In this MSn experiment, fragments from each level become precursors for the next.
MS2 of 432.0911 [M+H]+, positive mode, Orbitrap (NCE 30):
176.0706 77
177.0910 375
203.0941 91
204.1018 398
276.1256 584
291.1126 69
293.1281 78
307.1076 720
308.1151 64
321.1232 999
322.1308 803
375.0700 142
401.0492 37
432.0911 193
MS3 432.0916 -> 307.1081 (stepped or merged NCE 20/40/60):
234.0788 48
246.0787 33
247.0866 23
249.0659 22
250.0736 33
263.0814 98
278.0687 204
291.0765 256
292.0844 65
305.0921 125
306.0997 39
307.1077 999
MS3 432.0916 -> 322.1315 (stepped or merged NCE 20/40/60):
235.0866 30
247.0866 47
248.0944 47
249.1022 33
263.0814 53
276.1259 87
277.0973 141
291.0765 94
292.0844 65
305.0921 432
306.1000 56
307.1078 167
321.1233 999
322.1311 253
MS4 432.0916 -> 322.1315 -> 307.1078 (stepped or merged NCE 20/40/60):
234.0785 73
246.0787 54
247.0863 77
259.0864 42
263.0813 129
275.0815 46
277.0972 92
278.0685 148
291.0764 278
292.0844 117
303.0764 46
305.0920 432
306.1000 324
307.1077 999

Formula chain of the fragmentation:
C20H23BrN3O3+ -(C2H8BrN)-> C18H15N2O3+
C20H23BrN3O3+ -(CH5BrN)-> C19H18N2O3+ -(CH3)-> C18H15N2O3+
1. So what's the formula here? C20H22BrN3O3
2. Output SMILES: CNC(=O)N1N=C(c2ccc(Br)cc2)c2cc(OC)c(OC)cc2CC1C
3. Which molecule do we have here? (S)-1-(4-Bromophenyl)-7,8-dimethoxy-N,4-dimethyl-4,5-dihydro-3H-benzo[d][1,2]diazepine-3-carboxamide
